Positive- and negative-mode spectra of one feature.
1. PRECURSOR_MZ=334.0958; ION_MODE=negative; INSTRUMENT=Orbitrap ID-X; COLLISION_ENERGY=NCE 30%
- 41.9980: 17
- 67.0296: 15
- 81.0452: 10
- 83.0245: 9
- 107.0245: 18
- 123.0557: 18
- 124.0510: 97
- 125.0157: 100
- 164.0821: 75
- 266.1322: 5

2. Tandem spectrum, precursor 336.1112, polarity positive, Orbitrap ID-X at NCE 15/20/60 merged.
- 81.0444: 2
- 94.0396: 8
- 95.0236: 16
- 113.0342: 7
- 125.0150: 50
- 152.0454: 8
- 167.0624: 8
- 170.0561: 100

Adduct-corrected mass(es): 335.1031 from 334.0958 as [M-H]-, 335.1039 from 336.1112 as [M+H]+.
FORMULA: C16H18ClN3O3
FRAGMENTS: from the [M-H]- precursor, 164.0821 C8H10N3O-; 125.0157 C7H6Cl-; 124.0510 C5H6N3O-; 107.0245 C5H3N2O-; 41.9980 CNO-
SMILES: CC(C)(Cc1ccccc1Cl)NC(=O)Cn1ccc(C(=O)O)n1
